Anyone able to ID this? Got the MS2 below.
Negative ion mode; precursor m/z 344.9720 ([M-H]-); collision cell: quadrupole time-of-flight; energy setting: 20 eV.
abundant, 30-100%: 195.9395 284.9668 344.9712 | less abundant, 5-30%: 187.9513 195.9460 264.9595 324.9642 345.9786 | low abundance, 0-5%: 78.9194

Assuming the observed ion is [M-H]-, M is 344.9720 + 1.0073 = 345.9793 Da.
Allowing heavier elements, C12H12BrFN2O2S fits at +1.7 ppm (RDBE 7).
Proposed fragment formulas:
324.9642 C12H10BrN2O2S-, loss of hydrogen fluoride (FH)
284.9668 C10H7BrFN2O2-, loss of C2H4S
264.9595 C10H6BrN2O2-, loss of C2H5FS
195.9395 C7H3BrNO-, loss of C5H8FNOS
187.9513 C6H4BrFN-, loss of C6H7NO2S
78.9194 Br-, loss of C12H11FN2O2S; bromide
Each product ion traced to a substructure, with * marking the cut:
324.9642 *c1ccc(Br)cc1NC(=O)C(=O)N1CCSCC1
195.9395 *C(=O)Nc1cc(Br)ccc1*
187.9513 *Nc1cc(Br)ccc1F
Thus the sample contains N-(5-bromo-2-fluorophenyl)-2-oxo-2-(thiomorpholin-4-yl)acetamide (C12H12BrFN2O2S), drawn as O=C(Nc1cc(Br)ccc1F)C(=O)N1CCSCC1.
